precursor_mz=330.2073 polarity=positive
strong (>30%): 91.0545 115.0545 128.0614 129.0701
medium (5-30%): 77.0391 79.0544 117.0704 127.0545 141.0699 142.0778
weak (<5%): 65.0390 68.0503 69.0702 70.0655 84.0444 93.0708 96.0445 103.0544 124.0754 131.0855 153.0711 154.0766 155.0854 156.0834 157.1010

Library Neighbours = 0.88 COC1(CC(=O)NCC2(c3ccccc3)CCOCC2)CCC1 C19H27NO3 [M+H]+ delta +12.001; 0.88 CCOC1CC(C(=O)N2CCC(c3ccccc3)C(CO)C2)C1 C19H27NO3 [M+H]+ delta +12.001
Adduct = [M+H]+
Candidate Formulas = C12H29ClFN5O2 (+2.0 ppm), C20H27NO3 (+2.8 ppm), C18H29F2NS (+3.5 ppm), C15H28ClN5O (+5.4 ppm), C13H24FN7O2 (+7.5 ppm); 17 CHNOPSFCl formulas within 10 ppm
Formula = C20H27NO3
Fragments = 142.0778 C11H10+, 141.0699 C11H9+, 129.0701 C10H9+, 128.0614 C10H8+, 127.0545 C10H7+, 117.0704 C9H9+, 115.0545 C9H7+, 91.0545 C7H7+
Smiles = CC(C)CC(CC(=O)O)C(=O)N1CC2CC(c3ccccc3)C2C1
Instrument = Bruker timsTOF Pro 2
Collision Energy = 60 eV
Ccs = 180.6
